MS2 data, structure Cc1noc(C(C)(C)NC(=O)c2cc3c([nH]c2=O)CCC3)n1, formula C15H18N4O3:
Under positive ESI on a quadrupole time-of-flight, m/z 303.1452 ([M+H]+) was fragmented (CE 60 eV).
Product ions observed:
77.0386 / 30, 78.0338 / 7, 79.0543 / 51, 91.0549 / 3, 106.0288 / 8, 106.0654 / 28, 107.0493 / 3, 116.0500 / 4, 133.0758 / 2, 134.0605 / 49, 161.0712 / 2, 162.0556 / 100
CCS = 170.9
